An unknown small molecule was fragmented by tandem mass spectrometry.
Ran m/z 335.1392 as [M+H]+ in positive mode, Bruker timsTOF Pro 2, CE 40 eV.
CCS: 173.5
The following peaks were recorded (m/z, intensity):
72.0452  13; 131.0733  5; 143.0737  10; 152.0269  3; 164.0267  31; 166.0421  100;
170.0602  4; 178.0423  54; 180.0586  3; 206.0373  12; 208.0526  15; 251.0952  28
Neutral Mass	334.1309
Precursor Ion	C15H20ClN6O+
Fragments	251.0952 C13H16ClN2O+; 208.0526 C11H11ClNO+; 206.0373 C11H9ClNO+; 178.0423 C10H9ClN+; 166.0421 C9H9ClN+; 164.0267 C9H7ClN+; 143.0737 C10H9N+; 72.0452 C3H6NO+
Formula	C15H19ClN6O
Rdbe	9
Smiles	CN(C)C(=O)CC1CN(Cc2nnnn2C)c2ccc(Cl)cc21
